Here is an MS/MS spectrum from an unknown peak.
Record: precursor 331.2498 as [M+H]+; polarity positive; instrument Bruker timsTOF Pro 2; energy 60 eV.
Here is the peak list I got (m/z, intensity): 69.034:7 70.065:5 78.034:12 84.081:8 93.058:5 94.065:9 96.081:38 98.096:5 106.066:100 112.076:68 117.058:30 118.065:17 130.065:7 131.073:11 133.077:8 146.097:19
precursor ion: C19H31N4O+
diagnostic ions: 84.081 = tetrahydropyridinium (piperidine type)
formula: C19H30N4O
rdbe: 7
groups: lactam; tertiary amine; pyridine; piperidine
smiles: CN(CCN1CCCC1=O)C1CCN(CCc2ccccn2)CC1
